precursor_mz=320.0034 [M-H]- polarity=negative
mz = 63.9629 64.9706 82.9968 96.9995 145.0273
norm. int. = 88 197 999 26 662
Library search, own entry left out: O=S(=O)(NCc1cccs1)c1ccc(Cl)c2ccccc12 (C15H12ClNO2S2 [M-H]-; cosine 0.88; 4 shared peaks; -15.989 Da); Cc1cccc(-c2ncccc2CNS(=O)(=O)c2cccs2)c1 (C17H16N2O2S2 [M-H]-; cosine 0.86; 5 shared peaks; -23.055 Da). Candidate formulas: C12H10F3NO2S2 (+0.5 ppm), C9H11F4NO3S2 (-3.0 ppm), C15H9F2NOS2 (+4.1 ppm), C9H6ClF2N5O4 (+9.5 ppm); 74 CHNOPSFCl formulas within 10 ppm. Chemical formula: C12H10F3NO2S2. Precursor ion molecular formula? C12H9F3NO2S2-. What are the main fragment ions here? 145.0273 C7H4F3-; 64.9706 HO2S-; 63.9629 O2S-. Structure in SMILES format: O=S(=O)(NCc1ccc(C(F)(F)F)cc1)c1cccs1. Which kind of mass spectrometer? Bruker timsTOF Pro 2. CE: 60 eV. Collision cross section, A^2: 165.7.
